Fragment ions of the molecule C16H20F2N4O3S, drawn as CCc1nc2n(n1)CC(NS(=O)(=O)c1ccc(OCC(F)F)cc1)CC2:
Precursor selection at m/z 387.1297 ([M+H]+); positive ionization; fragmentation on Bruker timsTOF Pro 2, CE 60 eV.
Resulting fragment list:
big peaks [>30%] | 111.0245; 111.0797; 124.0875 [C6H10N3+]; 138.1031
mid-size peaks [5-30%] | 83.0292; 150.1034; 157.0467 [C8H7F2O+]; 173.0415
Collision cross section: 192.6
